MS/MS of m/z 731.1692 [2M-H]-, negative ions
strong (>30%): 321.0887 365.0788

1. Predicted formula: C14H17F3N2O4S
2. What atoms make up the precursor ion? C28H33F6N4O8S2-
3. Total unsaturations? 6
4. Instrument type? Bruker timsTOF Pro 2
5. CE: 40 eV
6. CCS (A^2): 241.0
